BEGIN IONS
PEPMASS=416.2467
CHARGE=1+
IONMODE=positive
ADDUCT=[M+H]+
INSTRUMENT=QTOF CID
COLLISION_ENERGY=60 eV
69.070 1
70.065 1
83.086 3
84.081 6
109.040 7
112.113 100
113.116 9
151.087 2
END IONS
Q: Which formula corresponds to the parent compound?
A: C22H30FN5O2
Q: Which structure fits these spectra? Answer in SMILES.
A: Cc1c(C(=O)Nc2cc(NC(=O)CN3CCCCC3C)ccc2F)cnn1C(C)C
